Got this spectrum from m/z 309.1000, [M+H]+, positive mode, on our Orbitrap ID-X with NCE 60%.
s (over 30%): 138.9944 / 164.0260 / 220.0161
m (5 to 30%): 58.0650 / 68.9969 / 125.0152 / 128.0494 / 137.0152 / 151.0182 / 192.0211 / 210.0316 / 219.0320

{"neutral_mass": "308.0928", "fragments": "220.0161 C11H7ClNO2+, 219.0320 C11H8ClN2O+, 164.0260 C9H7ClN+", "formula": "C15H17ClN2O3", "rdbe": "8", "smiles": "COCCCNC(=O)Cc1cc(-c2ccc(Cl)cc2)on1"}
